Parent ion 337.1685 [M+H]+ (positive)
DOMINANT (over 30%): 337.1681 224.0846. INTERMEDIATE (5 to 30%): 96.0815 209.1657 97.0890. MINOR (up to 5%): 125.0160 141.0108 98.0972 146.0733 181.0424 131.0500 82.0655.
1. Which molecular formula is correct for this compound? C18H25ClN2O2
2. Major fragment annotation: 224.0846 C12H15ClNO+, 209.1657 C12H21N2O+, 97.0890 C6H11N+, 96.0815 C6H10N+
3. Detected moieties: amide, tertiary amine, benzene ring, piperidine, aryl chloride
4. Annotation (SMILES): O=C(CN1CCC(Oc2ccccc2Cl)CC1)NCC1CCC1
5. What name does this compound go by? 2-[4-(2-chlorophenoxy)piperidin-1-yl]-N-(cyclobutylmethyl)acetamide
6. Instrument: Bruker timsTOF Pro 2
7. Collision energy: 20/40/60 eV combined
8. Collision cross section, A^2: 188.1
